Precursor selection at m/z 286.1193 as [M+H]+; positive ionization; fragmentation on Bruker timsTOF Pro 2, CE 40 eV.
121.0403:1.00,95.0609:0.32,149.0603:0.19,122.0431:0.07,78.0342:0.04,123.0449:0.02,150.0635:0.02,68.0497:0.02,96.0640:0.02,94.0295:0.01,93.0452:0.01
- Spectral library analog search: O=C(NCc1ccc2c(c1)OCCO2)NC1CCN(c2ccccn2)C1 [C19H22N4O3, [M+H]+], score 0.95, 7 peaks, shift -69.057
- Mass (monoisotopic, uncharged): 285.1113
- Proposed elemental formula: C15H15N3O3
- What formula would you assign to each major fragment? 149.0603 C9H9O2+; 121.0403 C6H5N2O+; 95.0609 C5H7N2+; 78.0342 C5H4N+
- Proposed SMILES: O=C(NCc1ccc2c(c1)OCCO2)Nc1cccnc1
